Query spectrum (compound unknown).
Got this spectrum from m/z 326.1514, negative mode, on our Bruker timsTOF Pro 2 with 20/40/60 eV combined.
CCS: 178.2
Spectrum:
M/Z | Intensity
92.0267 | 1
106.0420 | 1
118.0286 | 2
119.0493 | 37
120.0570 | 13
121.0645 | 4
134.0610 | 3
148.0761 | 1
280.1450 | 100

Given [M+HCOO]-, one obtains M = 326.1514 - 44.9982 = 281.1532 Da.
Note: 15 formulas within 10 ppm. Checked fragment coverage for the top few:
C17H19N3O +1.4 ppm, 100%
C14H20FN3O2 -2.7 ppm, 100%
C15H24NO2P -4.5 ppm, 100%
C16H24ClNO -5.1 ppm, 100%
C10H16FN9 +6.9 ppm, 100%
Fragment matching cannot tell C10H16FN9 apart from C17H19N3O; the correct formula is C17H19N3O (+1.4 ppm, RDBE 10).
Working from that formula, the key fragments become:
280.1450 C17H18N3O-, loss of formic acid from the adduct (CH2O2)
121.0645 C8H9O-, loss of C10H11N3O2
119.0493 C8H7O-, loss of C10H13N3O2
The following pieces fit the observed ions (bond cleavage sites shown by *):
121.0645 *C(C)c1cccc(O)c1
119.0493 *C(C)c1cccc(O)c1
The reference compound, CC(c1cccc(O)c1)N(C)Cc1cn2ccccc2n1, has the formula C17H19N3O.
